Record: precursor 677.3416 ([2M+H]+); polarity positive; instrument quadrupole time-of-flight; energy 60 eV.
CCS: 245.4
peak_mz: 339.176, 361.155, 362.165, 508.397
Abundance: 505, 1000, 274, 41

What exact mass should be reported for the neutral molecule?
338.1664
What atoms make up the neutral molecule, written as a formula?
C17H26N2O3S
